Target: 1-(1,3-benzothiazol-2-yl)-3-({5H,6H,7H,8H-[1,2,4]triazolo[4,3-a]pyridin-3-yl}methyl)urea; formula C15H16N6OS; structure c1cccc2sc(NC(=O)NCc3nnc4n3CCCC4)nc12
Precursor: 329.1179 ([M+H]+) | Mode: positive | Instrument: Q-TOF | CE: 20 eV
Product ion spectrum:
151.033 30 [C7H7N2S+]
153.114 204 [C7H13N4+]
179.094 999 [C8H11N4O+]
329.118 31 [C15H17N6OS+]
